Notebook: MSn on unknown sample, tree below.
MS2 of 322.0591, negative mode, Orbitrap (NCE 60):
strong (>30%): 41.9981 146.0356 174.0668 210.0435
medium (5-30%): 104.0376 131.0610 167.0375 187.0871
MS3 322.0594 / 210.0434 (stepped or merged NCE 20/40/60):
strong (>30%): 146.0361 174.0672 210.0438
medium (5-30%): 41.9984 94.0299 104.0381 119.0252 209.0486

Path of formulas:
C14H13ClN3O4-, minus C5H4O3 gives C9H9ClN3O-
{"adduct": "[M-H]-", "formula": "C14H14ClN3O4", "smiles": "O=C1NCCN1c1cc(NC(=O)C2(C(=O)O)CC2)ccc1Cl"}
